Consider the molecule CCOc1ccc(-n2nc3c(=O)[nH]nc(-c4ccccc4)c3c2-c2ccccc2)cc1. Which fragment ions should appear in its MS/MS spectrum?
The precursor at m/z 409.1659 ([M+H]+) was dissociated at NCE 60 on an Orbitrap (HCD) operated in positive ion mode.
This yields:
Abundant (above 30% of base peak): m/z 95.049 [C6H7O+]; 157.039; 196.076; 224.107; 308.118; 336.113; 351.123 [C22H15N4O+]; 381.134 [C23H17N4O2+]
